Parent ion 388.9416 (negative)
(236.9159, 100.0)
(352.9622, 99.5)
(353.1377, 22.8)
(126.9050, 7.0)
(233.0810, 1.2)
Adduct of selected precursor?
[M+Cl]-
Best-fit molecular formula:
C9H11IN2O5
Compound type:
Pyrimidine nucleosides / Pyrimidine 2-deoxyribonucleosides
Compound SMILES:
O=c1[nH]c(=O)n(C2CC(O)C(CO)O2)cc1I
Can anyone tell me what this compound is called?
idoxuridine
MS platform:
Orbitrap ID-X
Collision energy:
20% (normalized)
